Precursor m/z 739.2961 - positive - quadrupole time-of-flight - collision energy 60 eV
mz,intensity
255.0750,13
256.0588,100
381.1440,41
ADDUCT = [2M+Na]+
FORMULA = C19H22N2O5
SMILES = Cc1ccc2c(c1)C(=O)N(CCC(=O)NC1(C(=O)O)CCCCC1)C2=O
